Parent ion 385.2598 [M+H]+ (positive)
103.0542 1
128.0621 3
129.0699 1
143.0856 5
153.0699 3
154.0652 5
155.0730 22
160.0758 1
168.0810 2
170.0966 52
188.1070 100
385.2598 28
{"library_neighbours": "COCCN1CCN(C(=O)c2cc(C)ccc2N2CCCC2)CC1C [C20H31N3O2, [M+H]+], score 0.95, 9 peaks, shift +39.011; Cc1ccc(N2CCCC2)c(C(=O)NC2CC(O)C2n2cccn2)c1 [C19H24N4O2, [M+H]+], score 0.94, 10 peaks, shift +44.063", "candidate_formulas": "C22H32N4O2 (0.0 ppm), C13H34FN8O2P (-0.3 ppm), C16H38Cl2N6 (-2.5 ppm), C19H33FN4O3 (-3.0 ppm), C21H37ClN2O2 (-4.8 ppm); 20 CHNOPSFCl formulas within 5 ppm", "formula": "C22H32N4O2", "fragments": "188.1070 C12H14NO+; 170.0966 C12H12N+; 155.0730 C11H9N+; 154.0652 C11H8N+; 143.0856 C11H11+", "rdbe": "9", "groups": "amide; lactam; tertiary amine; aniline nitrogen; benzene ring; piperidine; pyrrolidine", "smiles": "Cc1ccc(N2CCCC2)c(C(=O)NC2CCN(C3CCN(C)C3=O)CC2)c1", "instrument": "Orbitrap ID-X", "collision_energy": "stepped or merged NCE 20/30/45/60"}
